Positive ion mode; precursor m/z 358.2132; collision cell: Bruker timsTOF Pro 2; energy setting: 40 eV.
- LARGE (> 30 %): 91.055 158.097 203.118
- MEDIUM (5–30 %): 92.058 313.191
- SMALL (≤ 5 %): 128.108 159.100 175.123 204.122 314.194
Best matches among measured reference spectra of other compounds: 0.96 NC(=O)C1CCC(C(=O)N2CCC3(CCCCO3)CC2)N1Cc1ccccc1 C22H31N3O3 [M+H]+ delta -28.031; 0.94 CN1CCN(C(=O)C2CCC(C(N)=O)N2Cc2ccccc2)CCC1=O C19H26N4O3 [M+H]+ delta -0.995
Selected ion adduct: [M+H]+
Formulas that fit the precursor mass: C13H27N9OS (0.0 ppm), C12H29ClFN7O2 (+1.1 ppm), C20H27N3O3 (+1.9 ppm), C17H34ClF2NS (-2.6 ppm), C13H32FN5OS2 (+7.5 ppm); 41 CHNOPSFCl formulas within 10 ppm
Which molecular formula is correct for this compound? C20H27N3O3
Anything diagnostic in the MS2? 91.055 = benzyl/tropylium
Suggested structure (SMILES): NC(=O)C1CCC(C(=O)N2CCOCC3(CC3)C2)N1Cc1ccccc1
